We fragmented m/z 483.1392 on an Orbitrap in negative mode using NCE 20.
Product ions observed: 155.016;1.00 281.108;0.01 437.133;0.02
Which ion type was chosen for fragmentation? [M+HCOO]-. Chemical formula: C24H23FN2O3S. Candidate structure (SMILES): Cc1ccc(S(=O)(=O)N2CCCc3cc(NC(=O)Cc4ccc(F)cc4)ccc32)cc1.
